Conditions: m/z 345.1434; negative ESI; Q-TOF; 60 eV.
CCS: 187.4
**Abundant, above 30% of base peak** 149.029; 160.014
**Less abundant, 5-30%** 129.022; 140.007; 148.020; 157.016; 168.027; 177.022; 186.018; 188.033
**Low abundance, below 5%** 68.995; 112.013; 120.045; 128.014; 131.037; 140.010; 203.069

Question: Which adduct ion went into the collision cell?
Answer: [M-H]-
Question: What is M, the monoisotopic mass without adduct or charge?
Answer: 346.1504
Question: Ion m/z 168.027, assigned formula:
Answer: C8H4F2NO-
Question: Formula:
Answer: C16H21F3N2O3
Question: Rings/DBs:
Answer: 6
Question: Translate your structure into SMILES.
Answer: CC(=O)NC(C)C(=O)NCc1ccc(OC(C)C)cc1C(F)(F)F
